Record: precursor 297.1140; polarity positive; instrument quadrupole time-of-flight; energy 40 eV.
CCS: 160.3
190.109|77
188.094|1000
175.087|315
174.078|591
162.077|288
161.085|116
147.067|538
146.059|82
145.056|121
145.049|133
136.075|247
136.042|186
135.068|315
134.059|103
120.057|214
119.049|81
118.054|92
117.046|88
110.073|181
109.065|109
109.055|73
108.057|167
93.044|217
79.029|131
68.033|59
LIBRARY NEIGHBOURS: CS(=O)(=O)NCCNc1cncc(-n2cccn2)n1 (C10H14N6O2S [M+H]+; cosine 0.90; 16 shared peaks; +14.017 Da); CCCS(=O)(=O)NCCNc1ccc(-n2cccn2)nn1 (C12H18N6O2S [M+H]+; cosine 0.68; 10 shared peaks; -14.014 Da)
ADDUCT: [M+H]+
FORMULA: C11H16N6O2S
GROUPS: sulfonamide, pyrazole
NAME: N-(2-{[6-(1H-pyrazol-1-yl)pyrazin-2-yl]amino}ethyl)ethane-1-sulfonamide
SMILES: CCS(=O)(=O)NCCNc1cncc(-n2cccn2)n1
